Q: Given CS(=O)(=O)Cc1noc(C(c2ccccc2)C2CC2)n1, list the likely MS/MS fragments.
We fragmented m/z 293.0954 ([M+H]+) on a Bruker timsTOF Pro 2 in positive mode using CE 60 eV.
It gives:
m/z = 77.0387 89.0395 91.0545 102.0464 103.0542 104.0497 115.0547 116.0622 117.0697 127.0546 128.0617 129.0699 131.0859 132.0452
height = 12 2 100 4 7 9 19 20 11 3 7 10 15 3
CCS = 164.1
